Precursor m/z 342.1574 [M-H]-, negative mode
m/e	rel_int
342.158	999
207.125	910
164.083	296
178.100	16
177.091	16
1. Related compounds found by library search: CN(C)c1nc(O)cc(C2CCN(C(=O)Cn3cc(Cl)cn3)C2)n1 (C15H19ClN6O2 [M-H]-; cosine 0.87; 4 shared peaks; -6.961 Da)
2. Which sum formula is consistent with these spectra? C17H21N5O3
3. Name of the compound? 6-[1-(5-cyclopropyl-1,3-oxazole-4-carbonyl)pyrrolidin-3-yl]-2-(dimethylamino)pyrimidin-4-ol
4. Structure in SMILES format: CN(C)c1nc(O)cc(C2CCN(C(=O)c3ncoc3C3CC3)C2)n1
5. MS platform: Bruker timsTOF Pro 2
6. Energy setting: 20/40/60 eV combined
7. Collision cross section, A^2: 183.3
